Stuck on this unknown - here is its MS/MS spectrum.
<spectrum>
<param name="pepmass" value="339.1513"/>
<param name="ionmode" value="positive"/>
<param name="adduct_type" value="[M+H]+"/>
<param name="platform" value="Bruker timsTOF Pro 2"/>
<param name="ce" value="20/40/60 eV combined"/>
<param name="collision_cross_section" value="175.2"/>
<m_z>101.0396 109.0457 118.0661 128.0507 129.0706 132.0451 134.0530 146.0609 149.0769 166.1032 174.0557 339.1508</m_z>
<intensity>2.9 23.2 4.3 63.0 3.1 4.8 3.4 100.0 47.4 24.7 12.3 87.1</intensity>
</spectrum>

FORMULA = C20H19FN2O2
SMILES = O=C1Nc2ccccc2C1CC(=O)N1CCCC1c1ccc(F)cc1
